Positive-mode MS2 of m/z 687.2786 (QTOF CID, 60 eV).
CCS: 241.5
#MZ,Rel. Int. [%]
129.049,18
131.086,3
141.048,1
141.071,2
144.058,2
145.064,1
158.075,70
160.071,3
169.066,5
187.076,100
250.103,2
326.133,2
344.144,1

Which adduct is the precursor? [2M+H]+
Deduce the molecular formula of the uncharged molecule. C18H21N3O2S
Detected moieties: amide; benzene ring
Structure, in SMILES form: CC(C)c1nnc(CNC(=O)C2CC23CCOc2ccccc23)s1
